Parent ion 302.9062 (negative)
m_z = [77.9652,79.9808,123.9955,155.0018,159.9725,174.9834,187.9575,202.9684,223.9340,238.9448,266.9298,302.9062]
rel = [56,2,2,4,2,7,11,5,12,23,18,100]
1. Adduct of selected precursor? [M-H]-
2. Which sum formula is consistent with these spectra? C6H6Cl2N2O4S2
3. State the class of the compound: Benzene and substituted derivatives / Benzenesulfonamides
4. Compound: dichlorphenamide
5. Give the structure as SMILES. NS(=O)(=O)c1cc(Cl)c(Cl)c(S(N)(=O)=O)c1
6. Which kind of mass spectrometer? Orbitrap ID-X
7. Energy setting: NCE 20/30/60 merged
